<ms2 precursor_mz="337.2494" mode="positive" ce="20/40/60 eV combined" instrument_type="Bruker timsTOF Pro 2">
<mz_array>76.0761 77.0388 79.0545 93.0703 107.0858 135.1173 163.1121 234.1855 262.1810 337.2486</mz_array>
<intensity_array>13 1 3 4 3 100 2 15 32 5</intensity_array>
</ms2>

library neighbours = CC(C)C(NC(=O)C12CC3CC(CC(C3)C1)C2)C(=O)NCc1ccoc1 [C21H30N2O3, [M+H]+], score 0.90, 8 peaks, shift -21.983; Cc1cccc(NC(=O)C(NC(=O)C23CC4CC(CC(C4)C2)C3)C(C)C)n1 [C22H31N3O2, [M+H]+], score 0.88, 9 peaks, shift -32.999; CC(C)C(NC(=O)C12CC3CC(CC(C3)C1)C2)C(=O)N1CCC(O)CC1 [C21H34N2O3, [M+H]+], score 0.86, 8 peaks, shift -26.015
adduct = [M+H]+
candidate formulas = C16H33FN2O4 (-0.9 ppm), C19H32N2O3 (+2.5 ppm), C13H33N6O2P (+5.5 ppm), C19H32F4 (-5.6 ppm), C24H32O (-9.5 ppm); 16 CHNOPSFCl formulas within 10 ppm
formula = C19H32N2O3
fragments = 262.1810 C16H24NO2+, 234.1855 C15H24NO+, 135.1173 C10H15+
rdbe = 5
smiles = CC(C)C(NC(=O)C12CC3CC(CC(C3)C1)C2)C(=O)NCCCO
